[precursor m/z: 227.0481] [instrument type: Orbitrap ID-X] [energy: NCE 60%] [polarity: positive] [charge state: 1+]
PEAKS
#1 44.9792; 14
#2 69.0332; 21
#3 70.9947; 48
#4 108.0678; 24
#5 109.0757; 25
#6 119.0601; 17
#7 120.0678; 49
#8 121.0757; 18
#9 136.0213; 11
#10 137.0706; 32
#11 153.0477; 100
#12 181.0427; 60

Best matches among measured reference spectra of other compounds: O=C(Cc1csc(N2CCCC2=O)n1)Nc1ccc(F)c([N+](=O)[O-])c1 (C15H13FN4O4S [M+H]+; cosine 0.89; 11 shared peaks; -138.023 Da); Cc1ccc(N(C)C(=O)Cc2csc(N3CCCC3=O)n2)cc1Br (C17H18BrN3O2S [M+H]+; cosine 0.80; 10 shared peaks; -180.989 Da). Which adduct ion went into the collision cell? [M+H]+. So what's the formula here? C9H10N2O3S. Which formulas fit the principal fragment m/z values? 181.0427 C8H9N2OS+; 153.0477 C7H9N2S+; 136.0213 C7H6NS+; 69.0332 C4H5O+. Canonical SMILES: O=C(O)Cc1csc(N2CCCC2=O)n1.
